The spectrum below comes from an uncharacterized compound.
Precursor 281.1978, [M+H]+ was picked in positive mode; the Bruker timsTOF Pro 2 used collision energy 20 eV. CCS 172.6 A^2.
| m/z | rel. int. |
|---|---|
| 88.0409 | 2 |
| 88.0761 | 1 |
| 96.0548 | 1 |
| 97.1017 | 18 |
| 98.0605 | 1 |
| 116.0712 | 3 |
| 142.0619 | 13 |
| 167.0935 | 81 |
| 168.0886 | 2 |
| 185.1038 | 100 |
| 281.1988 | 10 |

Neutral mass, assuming [M+H]+: 281.1978 - 1.0073 = 280.1905 Da.
How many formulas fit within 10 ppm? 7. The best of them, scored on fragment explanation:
C11H25FN4O3 -1.9 ppm, 11%
C14H24N4O2 +2.1 ppm, 100%
C12H29N2O3P -3.8 ppm, 98%
C9H25ClN8 +5.2 ppm, 97%
C13H28O6 +6.9 ppm, 36%
Flag: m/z 96.0548 has no C12H29N2O3P-derived formula; C14H24N4O2 gives C4H6N3+.
Top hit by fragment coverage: C14H24N4O2 [+2.1 ppm, RDBE 5]
Taking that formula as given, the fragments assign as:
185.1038 C7H13N4O2+, loss of C7H12
167.0935 C7H11N4O+, loss of C7H14O
97.1017 C7H13+, loss of C7H12N4O2
These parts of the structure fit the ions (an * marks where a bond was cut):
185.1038 *OCCNC(=O)C(C)n1cncn1
167.0935 *CCNC(=O)C(C)n1cncn1
97.1017 *C1CCCCC1C
Correct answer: CC1CCCCC1OCCNC(=O)C(C)n1cncn1 with formula C14H24N4O2
